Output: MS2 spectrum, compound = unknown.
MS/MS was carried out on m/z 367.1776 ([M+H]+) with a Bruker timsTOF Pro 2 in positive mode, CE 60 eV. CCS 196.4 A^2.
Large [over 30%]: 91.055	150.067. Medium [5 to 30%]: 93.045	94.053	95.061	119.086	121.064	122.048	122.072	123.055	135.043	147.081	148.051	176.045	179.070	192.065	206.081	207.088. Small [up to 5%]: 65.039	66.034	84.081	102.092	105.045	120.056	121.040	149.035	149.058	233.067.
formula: C20H22N4O3
smiles: CCCC(C(=O)Nc1cnc2c(c1)c(=O)n(C)c(=O)n2C)c1ccccc1
